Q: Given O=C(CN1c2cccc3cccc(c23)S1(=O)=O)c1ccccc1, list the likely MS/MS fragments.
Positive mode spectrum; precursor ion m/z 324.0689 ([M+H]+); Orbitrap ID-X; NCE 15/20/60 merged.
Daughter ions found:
m/z|intensité|attribution
53.0383|3|
77.0382|4|C6H5+
91.0538|8|C7H7+
95.0487|21|
105.0330|100|C7H5O+
119.0485|3|C8H7O+
154.0647|4|C11H8N+
185.0289|5|
218.0268|4|C11H8NO2S+
260.1065|3|C18H14NO+
306.0578|8|C18H12NO2S+
324.0670|16|C18H14NO3S+
